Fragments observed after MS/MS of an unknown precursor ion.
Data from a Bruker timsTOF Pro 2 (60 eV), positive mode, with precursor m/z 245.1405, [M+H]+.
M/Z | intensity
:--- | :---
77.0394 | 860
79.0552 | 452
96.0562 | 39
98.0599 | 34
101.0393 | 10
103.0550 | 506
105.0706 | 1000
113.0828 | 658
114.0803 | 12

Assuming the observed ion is [M+H]+, M is 245.1405 - 1.0073 = 244.1332 Da.
Tolerance 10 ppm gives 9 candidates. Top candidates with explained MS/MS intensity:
C10H17FN4O2 -1.4 ppm, 100%
C13H16N4O +3.3 ppm, 100%
C11H21N2O2P -3.4 ppm, 86%
C7H18F2N4O3 -6.0 ppm, 66%
Tied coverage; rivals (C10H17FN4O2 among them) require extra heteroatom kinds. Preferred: C13H16N4O, +3.3 ppm, RDBE 8.
Peak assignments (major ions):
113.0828 C4H9N4+, loss of C9H8O
105.0706 C8H9+, loss of C5H8N4O
103.0550 C8H7+, loss of C5H10N4O
96.0562 C4H6N3+, loss of C9H11NO
79.0552 C6H7+, loss of C7H10N4O
77.0394 C6H5+, loss of C7H12N4O; phenyl
The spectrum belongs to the C13H16N4O compound Cc1nnc(NC(=O)C(C)c2ccccc2)n1C.
